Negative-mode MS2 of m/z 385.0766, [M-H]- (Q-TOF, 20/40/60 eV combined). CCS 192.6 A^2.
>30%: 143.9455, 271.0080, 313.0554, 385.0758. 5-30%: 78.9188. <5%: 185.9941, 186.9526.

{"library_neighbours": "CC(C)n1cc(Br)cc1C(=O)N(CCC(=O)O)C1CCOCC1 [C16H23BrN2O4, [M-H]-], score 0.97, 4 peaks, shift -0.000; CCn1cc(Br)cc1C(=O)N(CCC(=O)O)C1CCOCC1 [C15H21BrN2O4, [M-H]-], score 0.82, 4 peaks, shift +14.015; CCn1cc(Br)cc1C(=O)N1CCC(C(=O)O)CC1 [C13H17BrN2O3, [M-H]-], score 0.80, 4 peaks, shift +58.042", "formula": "C16H23BrN2O4", "fragments": "313.0554 C13H18BrN2O2-; 271.0080 C10H12BrN2O2-; 143.9455 C4H3BrN-; 78.9188 Br-", "groups": "carboxylic acid; amide; aryl bromide", "smiles": "CC(C)n1cc(Br)cc1C(=O)N(CCC(=O)O)CC1CCCO1"}
